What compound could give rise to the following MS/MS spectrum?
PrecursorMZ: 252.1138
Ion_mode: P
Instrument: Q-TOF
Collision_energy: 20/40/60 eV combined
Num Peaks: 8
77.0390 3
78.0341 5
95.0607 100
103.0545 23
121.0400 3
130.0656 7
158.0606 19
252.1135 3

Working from [M+H]+: M = 252.1138 - 1.0073 = 251.1065 Da.
With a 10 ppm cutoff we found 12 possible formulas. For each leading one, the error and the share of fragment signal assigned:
C7H15ClFN7 +1.5 ppm, 93%
C12H14FN3O2 -1.9 ppm, 100%
C15H13N3O +2.6 ppm, 100%
C8H10FN9 +8.8 ppm, 86%
Parsimony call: C15H13N3O (+2.6 ppm, RDBE 11) beats C12H14FN3O2, which covers the fragments equally but needs more heteroatom kinds.
Which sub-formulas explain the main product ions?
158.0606 C10H8NO+, loss of C5H6N2
130.0656 C9H8N+, loss of C6H6N2O
121.0400 C6H5N2O+, loss of C9H9N
95.0607 C5H7N2+, loss of C10H7NO
78.0341 C5H4N+, loss of C10H10N2O
77.0390 C6H5+, loss of C9H9N3O; phenyl
Substructure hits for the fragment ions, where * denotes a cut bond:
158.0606 *C(=O)c1cc2ccc(C)cc2[nH]1
130.0656 *c1cc2ccc(C)cc2[nH]1
121.0400 *C(=O)Nc1ccncc1
95.0607 *Nc1ccncc1
Output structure Cc1ccc2cc(C(=O)Nc3ccncc3)[nH]c2c1, formula C15H13N3O.
